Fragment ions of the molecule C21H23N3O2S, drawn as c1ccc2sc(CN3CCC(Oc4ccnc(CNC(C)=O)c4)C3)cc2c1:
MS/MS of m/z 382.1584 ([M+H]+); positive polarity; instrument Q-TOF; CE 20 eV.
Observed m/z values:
mz,intensity,formula
216.084,100,C13H14NS+
147.027,97,C9H7S+
382.158,85,C21H24N3O2S+
167.082,19,C8H11N2O2+
218.080,6,
149.022,6,
